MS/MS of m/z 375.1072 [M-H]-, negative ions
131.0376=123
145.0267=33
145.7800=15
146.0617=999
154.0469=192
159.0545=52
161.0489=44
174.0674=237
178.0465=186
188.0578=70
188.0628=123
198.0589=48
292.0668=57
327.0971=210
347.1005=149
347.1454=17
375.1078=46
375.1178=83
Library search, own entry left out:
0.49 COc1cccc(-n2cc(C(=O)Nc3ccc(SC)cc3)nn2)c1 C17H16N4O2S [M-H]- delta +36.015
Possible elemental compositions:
C18H15F3N4O2 (-0.6 ppm), C19H19F2N2O2P (-2.0 ppm), C11H15F3N10S (-2.4 ppm), C14H22FN4O3PS (+2.8 ppm), C10H25ClN6O3S2 (+7.1 ppm); 132 CHNOPSFCl formulas within 10 ppm
Identify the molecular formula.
C18H15F3N4O2
Key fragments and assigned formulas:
174.0674 C9H8N3O-, 159.0545 C9H7N2O-, 154.0469 C8H6F2N-, 145.0267 C7H4F3-
Double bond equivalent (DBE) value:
12
Please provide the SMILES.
c1cc(OC)cc(-n2cc(C(=O)NCC(F)(F)c3cccc(F)c3)nn2)c1
Compound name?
N-[2,2-difluoro-2-(3-fluorophenyl)ethyl]-1-(3-methoxyphenyl)-1H-1,2,3-triazole-4-carboxamide
Instrument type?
Bruker timsTOF Pro 2
Energy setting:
20 eV
Collision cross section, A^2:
182.4
